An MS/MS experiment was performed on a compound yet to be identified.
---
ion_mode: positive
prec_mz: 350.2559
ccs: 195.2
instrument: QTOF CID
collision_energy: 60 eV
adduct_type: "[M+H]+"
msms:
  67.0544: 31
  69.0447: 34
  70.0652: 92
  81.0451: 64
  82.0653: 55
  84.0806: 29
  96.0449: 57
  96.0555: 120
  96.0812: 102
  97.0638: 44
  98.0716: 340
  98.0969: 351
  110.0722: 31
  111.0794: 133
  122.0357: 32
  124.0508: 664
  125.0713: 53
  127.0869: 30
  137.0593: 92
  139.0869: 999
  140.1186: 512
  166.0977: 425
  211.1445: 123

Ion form [M+H]+; neutral M computed as 350.2559 - 1.0073 = 349.2486.
Only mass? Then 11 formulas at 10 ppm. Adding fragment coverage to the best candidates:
C18H31N5O2 +2.4 ppm, 100%
C13H29F2N9 -7.9 ppm, 79%
C16H30F3N5 +9.4 ppm, 95%
The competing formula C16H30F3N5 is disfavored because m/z 211.1445, explained by C18H31N5O2 as C11H19N2O2+, is not a subformula ion of it.
The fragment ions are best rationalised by C18H31N5O2 (delta +2.4 ppm, RDBE 6).
Diagnostic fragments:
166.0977 C8H12N3O+, loss of C10H20N2O
140.1186 C7H14N3+, loss of C11H18N2O2
139.0869 C7H11N2O+, loss of C11H21N3O
124.0508 C5H6N3O+, loss of C13H26N2O
98.0969 C6H12N+, loss of C12H20N4O2
Cleavage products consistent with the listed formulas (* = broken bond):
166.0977 *C(=O)Nc1cc(CCC)nn1C
140.1186 *Nc1cc(CCC)nn1C
139.0869 *CN1CCC(NC(*)=O)CC1
124.0508 *C(=O)Nc1cc(*)nn1C
Assigned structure CCCc1cc(NC(=O)NC2CCN(CC3CCOC3)CC2)n(C)n1; molecular formula C18H31N5O2.
